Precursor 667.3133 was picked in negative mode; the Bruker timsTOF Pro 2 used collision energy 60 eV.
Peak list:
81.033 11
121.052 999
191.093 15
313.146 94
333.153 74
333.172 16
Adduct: [2M-H]-
Neutral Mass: 334.1605
Precursor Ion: C34H39F4N8O2-
Formula: C17H20F2N4O
Rdbe: 9
Groups: amide, benzene ring, aryl fluoride
Smiles: O=C(CCc1nnc[nH]1)NC1(c2ccc(F)cc2F)CCCCC1
